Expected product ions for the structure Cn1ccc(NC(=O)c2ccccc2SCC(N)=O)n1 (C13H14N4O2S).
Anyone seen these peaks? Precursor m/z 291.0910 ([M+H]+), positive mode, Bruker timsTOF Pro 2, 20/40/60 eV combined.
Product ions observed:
strong (>30%): 152.017
medium (5-30%): 98.072 109.011 110.072 134.006 137.006 166.033 194.028 232.055 256.055
weak (<5%): 96.056 230.076
CCS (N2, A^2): 162.5
